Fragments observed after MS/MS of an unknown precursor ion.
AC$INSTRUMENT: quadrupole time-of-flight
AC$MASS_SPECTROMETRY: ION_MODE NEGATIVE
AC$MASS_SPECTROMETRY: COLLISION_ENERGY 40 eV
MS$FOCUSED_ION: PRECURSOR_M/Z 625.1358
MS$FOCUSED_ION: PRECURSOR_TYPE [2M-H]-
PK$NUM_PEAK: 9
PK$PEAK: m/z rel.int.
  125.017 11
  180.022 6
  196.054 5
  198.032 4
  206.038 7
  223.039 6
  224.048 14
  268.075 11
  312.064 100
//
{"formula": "C14H16ClNO5", "name": "2-{N-[(4-chlorophenyl)methyl]-1-(1,4-dioxan-2-yl)formamido}acetic acid", "smiles": "OC(=O)CN(Cc1ccc(Cl)cc1)C(=O)C1COCCO1"}
